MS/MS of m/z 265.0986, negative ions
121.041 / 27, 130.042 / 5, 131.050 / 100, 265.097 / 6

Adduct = [M-H]-
Neutral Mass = 266.1055
Formula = C16H14N2O2
Precursor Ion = C16H13N2O2-
Fragments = 131.050 C9H7O-; 130.042 C9H6O-; 121.041 C6H5N2O-
Smiles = O=C(NCCc1cc2ccccc2o1)c1ccncc1
Instrument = Bruker timsTOF Pro 2
Collision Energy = stepped 20/40/60 eV
Ccs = 167.3
